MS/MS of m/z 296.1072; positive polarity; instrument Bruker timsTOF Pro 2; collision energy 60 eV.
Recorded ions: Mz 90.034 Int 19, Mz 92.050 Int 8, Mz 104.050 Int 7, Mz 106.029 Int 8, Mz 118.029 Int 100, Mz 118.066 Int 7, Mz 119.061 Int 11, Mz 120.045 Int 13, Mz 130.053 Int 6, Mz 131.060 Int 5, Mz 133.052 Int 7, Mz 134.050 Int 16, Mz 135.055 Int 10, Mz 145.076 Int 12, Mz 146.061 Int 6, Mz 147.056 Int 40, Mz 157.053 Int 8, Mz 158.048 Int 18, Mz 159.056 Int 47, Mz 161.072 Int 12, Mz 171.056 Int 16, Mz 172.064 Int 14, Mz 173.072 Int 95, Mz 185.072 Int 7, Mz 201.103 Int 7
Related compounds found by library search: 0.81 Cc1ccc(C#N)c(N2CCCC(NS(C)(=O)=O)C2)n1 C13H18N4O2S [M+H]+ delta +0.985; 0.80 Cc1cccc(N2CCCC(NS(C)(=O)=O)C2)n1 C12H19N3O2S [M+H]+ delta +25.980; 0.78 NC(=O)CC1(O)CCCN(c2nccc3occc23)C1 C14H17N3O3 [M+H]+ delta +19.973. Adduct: [M+H]+. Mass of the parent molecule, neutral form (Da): 295.0991. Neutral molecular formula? C13H17N3O3S. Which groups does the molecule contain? sulfonamide, pyridine, piperidine, furan. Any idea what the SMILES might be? CS(=O)(=O)NC1CCCN(c2nccc3occc23)C1. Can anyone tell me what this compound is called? N-(1-{furo[3,2-c]pyridin-4-yl}piperidin-3-yl)methanesulfonamide.
